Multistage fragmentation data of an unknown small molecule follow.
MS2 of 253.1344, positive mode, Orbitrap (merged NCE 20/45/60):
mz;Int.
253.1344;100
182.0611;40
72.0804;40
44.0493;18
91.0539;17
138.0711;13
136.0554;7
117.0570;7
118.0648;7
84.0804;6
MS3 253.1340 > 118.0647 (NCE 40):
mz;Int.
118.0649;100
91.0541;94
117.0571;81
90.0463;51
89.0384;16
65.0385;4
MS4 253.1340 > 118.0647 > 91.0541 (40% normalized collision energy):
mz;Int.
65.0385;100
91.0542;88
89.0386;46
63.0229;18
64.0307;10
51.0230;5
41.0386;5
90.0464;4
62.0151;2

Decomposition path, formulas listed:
C13H18FN2O2+ -(C5H10FNO2)-> C8H8N+ -(CHN)-> C7H7+
What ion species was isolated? [M+H]+
What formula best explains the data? C13H17FN2O2
Identify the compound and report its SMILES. CCN1CCN(c2ccc(C(=O)O)cc2F)CC1
